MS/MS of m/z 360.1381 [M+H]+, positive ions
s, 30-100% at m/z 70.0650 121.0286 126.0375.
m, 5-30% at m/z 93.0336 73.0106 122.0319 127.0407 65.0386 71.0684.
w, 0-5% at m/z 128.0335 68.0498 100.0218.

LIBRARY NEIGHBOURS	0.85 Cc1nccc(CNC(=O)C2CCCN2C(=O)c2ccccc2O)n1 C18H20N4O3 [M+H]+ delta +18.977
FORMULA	C18H21N3O3S
FRAGMENTS	126.0375 C6H8NS+; 121.0286 C7H5O2+; 93.0336 C6H5O+; 70.0650 C4H8N+; 65.0386 C5H5+
NAME	1-(2-hydroxybenzoyl)-N-[1-(4-methyl-1,3-thiazol-2-yl)ethyl]pyrrolidine-2-carboxamide
SMILES	Cc1csc(C(C)NC(=O)C2CCCN2C(=O)c2ccccc2O)n1
INSTRUMENT	Bruker timsTOF Pro 2
COLLISION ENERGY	60 eV
CCS	179.8
